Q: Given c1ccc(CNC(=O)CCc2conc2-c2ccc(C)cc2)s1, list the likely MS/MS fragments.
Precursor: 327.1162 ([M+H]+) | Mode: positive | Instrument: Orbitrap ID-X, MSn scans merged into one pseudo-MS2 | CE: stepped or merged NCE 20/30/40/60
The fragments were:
{"peakList": {"44.9794": 16, "53.0385": 34, "55.0178": [3, "C3H3O+"], "65.0385": 4, "68.9793": 4, "91.0541": [6, "C7H7+"], "97.0106": [100, "C5H5S+"], "115.0541": 2, "118.0652": [4, "C8H8N+"], "143.0730": [2, "C10H9N+"], "172.0757": [7, "C11H10NO+"], "214.0864": [25, "C13H12NO2+"], "243.1129": [8, "C14H15N2O2+"], "327.1162": [7, "C18H19N2O2S+"]}}
